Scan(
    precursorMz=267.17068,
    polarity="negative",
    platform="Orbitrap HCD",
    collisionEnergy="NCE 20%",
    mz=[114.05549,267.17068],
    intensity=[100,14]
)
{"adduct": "[M-H]-", "formula": "C14H24N2O3", "precursor_ion": "C14H23N2O3-", "fragments": "114.05549 C5H8NO2-", "rdbe": "4", "groups": "carboxylic acid; urea", "smiles": "CC(NC(=O)NC1CC(C(=O)O)C1)C1CCCCC1"}
